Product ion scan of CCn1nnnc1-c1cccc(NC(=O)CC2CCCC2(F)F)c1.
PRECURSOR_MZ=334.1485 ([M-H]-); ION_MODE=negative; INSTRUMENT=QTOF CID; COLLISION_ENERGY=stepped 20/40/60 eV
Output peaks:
314.1431,100; 334.1489,30; 294.1366,22; 131.0496,13; 158.0361,11; 188.0946,9; 266.1321,5; 125.0407,5; 237.0907,4; 223.0874,4; 243.0938,4; 236.0834,4
CCS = 180.1
